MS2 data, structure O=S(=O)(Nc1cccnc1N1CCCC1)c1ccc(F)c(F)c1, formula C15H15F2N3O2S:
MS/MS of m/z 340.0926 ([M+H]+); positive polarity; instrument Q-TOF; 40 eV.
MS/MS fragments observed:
120.057	100
121.077	72
108.069	56
120.069	26
135.080	20
134.073	15
119.062	14
70.066	12
163.111	11
94.054	8
145.076	5
146.084	3
Collision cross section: 171.8
